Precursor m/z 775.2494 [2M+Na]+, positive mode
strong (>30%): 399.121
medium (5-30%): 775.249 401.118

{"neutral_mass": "376.1302", "formula": "C18H21ClN4O3", "instrument": "Bruker timsTOF Pro 2", "collision_energy": "20/40/60 eV combined", "ccs": "275.5"}
